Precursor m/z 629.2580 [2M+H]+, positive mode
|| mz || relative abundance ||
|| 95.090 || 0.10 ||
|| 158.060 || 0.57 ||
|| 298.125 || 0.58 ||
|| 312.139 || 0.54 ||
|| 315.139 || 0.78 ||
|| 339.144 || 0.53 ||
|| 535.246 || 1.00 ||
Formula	C17H18N2O4
Fragments	158.060 C10H8NO+
Smiles	Cc1ccc(-c2cc(C(=O)N3CCCC(C(=O)O)C3)on2)cc1
Instrument	Bruker timsTOF Pro 2
Collision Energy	stepped 20/40/60 eV
